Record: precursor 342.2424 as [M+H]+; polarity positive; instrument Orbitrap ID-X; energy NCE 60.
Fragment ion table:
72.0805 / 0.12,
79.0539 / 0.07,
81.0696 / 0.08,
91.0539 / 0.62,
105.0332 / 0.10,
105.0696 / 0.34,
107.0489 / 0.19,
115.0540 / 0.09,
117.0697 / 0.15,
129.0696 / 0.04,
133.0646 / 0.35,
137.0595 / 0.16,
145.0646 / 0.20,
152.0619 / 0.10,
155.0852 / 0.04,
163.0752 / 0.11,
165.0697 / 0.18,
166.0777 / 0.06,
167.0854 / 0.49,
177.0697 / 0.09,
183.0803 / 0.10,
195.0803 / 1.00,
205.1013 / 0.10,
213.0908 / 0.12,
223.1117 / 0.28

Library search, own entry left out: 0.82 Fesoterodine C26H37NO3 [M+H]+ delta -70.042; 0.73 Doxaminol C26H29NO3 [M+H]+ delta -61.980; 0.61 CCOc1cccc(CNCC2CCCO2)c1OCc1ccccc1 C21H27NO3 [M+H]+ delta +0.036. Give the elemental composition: C22H31NO2. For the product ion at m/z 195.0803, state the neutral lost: C8H21NO. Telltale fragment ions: 107.0489 = hydroxybenzyl, 91.0539 = benzyl/tropylium. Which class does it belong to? Benzene and substituted derivatives / Diphenylmethanes. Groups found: phenol, alcohol, tertiary amine, benzene ring. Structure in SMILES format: CC(C)N(CCC(c1ccccc1)c1cc(CO)ccc1O)C(C)C. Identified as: Desfesoterodine.
